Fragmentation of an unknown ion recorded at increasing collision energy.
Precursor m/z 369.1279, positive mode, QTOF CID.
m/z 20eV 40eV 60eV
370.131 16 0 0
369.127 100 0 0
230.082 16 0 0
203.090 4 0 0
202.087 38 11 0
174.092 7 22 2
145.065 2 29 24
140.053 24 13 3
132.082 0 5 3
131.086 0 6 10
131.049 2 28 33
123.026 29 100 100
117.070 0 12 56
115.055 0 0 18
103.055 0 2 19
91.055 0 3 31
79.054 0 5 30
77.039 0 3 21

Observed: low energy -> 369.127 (C20H21N2O3S+) base peak; high energy -> 123.026 (C7H7S+) base peak.
{"adduct": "[M+H]+", "fragments": "230.082 C13H12NO3+, 202.087 C12H12NO2+, 174.092 C11H12NO+, 145.065 C10H9O+, 140.053 C7H10NS+, 131.086 C10H11+, 131.049 C9H7O+, 123.026 C7H7S+", "formula": "C20H20N2O3S", "smiles": "c1csc2c1CN(C(=O)CN1C(=O)CC(C)(c3ccccc3)C1=O)CC2"}
